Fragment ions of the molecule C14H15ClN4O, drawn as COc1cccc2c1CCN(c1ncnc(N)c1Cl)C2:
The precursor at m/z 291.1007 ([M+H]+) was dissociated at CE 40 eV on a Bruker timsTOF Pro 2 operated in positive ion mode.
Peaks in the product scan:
high [>30%]: 157.028. mid [5-30%]: 132.058 144.021 145.028 162.092 239.093 241.109 255.124 291.101. low [<5%]: 91.055 115.055 129.010 130.017 131.050 146.062 240.100.
